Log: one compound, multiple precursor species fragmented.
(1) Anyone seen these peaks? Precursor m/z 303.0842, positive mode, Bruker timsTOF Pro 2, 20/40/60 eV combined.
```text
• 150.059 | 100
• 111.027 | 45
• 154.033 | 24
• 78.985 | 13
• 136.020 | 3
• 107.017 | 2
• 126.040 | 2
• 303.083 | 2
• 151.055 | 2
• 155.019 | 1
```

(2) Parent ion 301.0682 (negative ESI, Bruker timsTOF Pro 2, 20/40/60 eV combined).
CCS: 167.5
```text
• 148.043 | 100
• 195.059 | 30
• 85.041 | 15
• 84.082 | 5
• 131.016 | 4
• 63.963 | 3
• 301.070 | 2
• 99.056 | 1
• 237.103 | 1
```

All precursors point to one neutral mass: 302.0769 from 303.0842 as [M+H]+; 302.0755 from 301.0682 as [M-H]-.
Which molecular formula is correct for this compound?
C12H18N2O3S2
What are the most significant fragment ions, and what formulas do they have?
from the [M+H]+ precursor, 154.033 C7H8NOS+; 150.059 C5H12NO2S+; 111.027 C6H7S+; 78.985 CH3O2S+
2D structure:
CC1CS(=O)(=O)CCN1C(=O)NCCc1cccs1
